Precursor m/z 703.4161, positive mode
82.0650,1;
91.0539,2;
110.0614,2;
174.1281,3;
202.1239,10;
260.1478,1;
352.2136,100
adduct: [2M+H]+
formula: C20H25N5O
diagnostic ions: 91.0539 = benzyl/tropylium
smiles: c1cccc(CN2CCCC(C(=O)Nc3nn(C(C)C)cc3C#N)C2)c1
instrument: Bruker timsTOF Pro 2
collision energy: stepped 20/40/60 eV
ccs: 272.8
